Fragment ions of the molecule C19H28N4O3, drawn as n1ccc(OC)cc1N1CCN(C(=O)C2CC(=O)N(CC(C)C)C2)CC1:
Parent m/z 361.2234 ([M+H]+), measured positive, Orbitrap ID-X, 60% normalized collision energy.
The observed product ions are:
- 248.1393;10
- 194.1286;15
- 178.0974;4
- 177.1022;100
- 162.0787;7
- 161.0711;2
- 151.0864;83
- 149.0708;4
- 126.0547;23
- 125.0708;7
- 98.0598;8
- 86.0962;85
- 84.0442;37
- 70.0650;3
- 57.0698;61
- 56.0494;3
- 55.0178;2
- 44.0494;11
- 41.0385;2
